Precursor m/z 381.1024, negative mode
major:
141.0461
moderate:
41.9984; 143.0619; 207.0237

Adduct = [M-H]-
Formula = C19H18N4O3S
Fragments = 207.0237 C9H7N2O2S-; 143.0619 C9H7N2-; 141.0461 C9H5N2-
Diagnostic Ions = 41.9984 = cyanate
Groups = amide; aniline nitrogen; sulfonamide; benzene ring; pyrazole
Smiles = NC(=O)C1CCN(S(=O)(=O)c2cnn(-c3ccccc3)c2)c2ccccc21
Instrument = Orbitrap ID-X
Collision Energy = NCE 30
